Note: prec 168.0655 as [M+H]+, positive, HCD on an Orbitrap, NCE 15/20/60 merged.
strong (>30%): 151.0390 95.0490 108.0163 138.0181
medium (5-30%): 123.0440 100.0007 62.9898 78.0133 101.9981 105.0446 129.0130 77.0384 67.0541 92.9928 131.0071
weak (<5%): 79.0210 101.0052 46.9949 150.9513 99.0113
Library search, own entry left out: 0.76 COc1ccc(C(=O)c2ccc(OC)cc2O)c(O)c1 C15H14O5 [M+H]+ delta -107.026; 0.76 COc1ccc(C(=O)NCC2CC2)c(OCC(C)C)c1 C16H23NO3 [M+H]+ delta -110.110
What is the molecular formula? C8H9NO3
Deduce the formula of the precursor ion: C8H10NO3+
Which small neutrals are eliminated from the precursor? H3N (ammonia) to 151.0390
Compound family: Carboxylic acids and derivatives / Amino acids, peptides, and analogues
Enter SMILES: NC(C(=O)O)c1ccc(O)cc1
